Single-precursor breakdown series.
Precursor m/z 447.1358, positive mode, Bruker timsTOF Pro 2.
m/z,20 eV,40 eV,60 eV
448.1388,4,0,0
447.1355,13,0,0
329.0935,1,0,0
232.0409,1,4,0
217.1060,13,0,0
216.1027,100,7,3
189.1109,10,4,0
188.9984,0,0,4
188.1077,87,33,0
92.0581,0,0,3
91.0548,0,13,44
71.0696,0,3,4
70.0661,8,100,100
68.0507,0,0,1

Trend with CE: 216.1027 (C13H14NO2+) dominant early, 70.0661 (C4H8N+) dominant late.
1. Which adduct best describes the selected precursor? [M+H]+
2. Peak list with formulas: 216.1027 C13H14NO2+, 188.1077 C12H14NO+, 91.0548 C7H7+, 70.0661 C4H8N+
3. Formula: C22H24Cl2N4O2
4. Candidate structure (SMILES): O=C(C1CCCN1C(=O)Cc1ccccc1)N1CCN(c2ncc(Cl)cc2Cl)CC1
